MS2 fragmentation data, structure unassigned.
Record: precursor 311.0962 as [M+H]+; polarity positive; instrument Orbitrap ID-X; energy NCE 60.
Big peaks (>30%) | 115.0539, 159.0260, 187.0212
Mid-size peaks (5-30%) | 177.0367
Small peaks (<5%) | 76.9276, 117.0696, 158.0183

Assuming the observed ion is [M+H]+, M is 311.0962 - 1.0073 = 310.0889 Da.
formula_candidates=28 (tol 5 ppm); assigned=C16H14N4OS; error=+0.3 ppm; rdbe=12
Key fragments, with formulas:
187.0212 C11H7OS+, loss of C5H8N4
159.0260 C10H7S+, loss of C6H8N4O
Substructures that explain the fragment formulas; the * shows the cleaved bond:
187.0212 *C(=O)c1ccc(-c2ccsc2)cc1
159.0260 *c1ccc(-c2ccsc2)cc1
Structure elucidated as O=C(c1ccc(-c2ccsc2)cc1)N1CC(n2nccn2)C1; its formula is C16H14N4OS.
